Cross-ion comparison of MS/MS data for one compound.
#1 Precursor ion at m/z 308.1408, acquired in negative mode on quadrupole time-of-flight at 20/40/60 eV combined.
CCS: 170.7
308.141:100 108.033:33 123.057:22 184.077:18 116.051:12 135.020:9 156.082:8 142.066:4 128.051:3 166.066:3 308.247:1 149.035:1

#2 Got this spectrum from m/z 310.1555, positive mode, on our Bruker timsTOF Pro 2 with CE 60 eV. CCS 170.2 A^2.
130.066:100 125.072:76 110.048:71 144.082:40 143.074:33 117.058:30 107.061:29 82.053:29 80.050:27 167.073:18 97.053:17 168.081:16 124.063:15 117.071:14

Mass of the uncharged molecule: 309.1481 from 308.1408 as [M-H]-, 309.1482 from 310.1555 as [M+H]+.
Determine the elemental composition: C18H19N3O2
Annotate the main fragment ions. from the [M-H]- precursor, 184.077 C12H10NO-, 135.020 C6H3N2O2-, 123.057 C6H7N2O-, 116.051 C8H6N-, 108.033 C5H4N2O-
Name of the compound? 4-(1H-indol-3-yl)-N-(1-methyl-6-oxo-1,6-dihydropyridin-3-yl)butanamide
What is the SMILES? Cn1cc(NC(=O)CCCc2c[nH]c3ccccc23)ccc1=O
